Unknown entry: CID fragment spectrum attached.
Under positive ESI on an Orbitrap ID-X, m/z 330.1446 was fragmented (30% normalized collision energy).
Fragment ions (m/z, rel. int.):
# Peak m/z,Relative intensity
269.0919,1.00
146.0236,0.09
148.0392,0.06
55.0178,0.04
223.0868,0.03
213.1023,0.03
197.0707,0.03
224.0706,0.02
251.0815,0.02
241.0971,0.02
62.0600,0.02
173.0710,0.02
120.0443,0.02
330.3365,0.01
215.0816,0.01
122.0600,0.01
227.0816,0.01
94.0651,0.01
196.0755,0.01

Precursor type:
[M+H]+
What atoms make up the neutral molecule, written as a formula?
C17H19N3O4
Putative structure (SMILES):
CON(C)C(=O)c1ccccc1NC(=O)c1noc2c1CCCC2
